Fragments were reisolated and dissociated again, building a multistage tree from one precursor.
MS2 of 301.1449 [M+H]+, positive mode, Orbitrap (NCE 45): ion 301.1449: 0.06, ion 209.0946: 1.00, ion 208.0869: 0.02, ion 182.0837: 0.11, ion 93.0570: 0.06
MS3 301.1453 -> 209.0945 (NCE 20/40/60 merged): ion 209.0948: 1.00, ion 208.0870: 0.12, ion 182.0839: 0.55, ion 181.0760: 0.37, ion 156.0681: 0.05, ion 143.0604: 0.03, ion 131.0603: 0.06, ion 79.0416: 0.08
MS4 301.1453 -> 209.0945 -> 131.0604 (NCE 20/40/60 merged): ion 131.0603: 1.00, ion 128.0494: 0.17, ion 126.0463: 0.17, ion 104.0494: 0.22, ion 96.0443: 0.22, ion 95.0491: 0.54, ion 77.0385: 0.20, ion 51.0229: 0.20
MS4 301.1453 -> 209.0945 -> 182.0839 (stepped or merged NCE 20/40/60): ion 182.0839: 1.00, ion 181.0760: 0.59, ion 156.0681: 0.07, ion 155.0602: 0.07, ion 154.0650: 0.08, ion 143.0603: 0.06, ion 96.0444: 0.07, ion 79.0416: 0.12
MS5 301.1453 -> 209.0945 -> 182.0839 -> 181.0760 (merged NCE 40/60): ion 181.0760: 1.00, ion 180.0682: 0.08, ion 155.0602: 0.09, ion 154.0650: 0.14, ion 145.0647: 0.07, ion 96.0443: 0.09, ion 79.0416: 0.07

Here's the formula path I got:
C19H17N4+ -(C6H6N)-> C13H11N3+ -(CHN)-> C12H10N2+ -(H)-> C12H9N2+
Formula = C19H16N4
Smiles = c1cncc(CNc2ccc(-c3cn4ccccc4n3)cc2)c1
